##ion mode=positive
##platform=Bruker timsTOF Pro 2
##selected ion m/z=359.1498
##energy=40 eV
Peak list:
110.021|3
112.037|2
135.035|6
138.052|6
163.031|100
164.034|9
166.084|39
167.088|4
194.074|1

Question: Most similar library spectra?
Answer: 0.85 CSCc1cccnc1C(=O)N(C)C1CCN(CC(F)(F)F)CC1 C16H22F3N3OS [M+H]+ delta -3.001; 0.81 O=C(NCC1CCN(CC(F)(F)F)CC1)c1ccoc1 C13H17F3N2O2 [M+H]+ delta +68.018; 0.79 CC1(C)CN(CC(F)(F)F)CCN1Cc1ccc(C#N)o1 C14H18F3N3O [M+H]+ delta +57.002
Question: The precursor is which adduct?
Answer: [M+H]+
Question: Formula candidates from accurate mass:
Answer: C16H18F4N4O (+2.4 ppm), C10H20F2N6O6 (+3.6 ppm), C10H21ClF2N8O2 (-5.3 ppm), C12H25Cl2FN6O (-7.2 ppm); 79 CHNOPSFCl formulas within 10 ppm
Question: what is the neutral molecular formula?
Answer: C16H18F4N4O
Question: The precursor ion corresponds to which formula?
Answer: C16H19F4N4O+
Question: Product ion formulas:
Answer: 166.084 C7H11F3N+; 163.031 C8H4FN2O+; 138.052 C5H7F3N+
Question: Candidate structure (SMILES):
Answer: CN(C(=O)c1ccc2[nH]cnc2c1F)C1CCN(CC(F)(F)F)CC1
